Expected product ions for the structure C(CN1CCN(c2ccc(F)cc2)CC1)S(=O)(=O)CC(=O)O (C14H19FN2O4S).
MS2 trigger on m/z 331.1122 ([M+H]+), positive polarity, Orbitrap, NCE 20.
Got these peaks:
big peaks, above 30% of base peak	331.1122
mid-size peaks, 5-30%	181.1137, 193.1136, 287.1227
small peaks, below 5%	313.1015
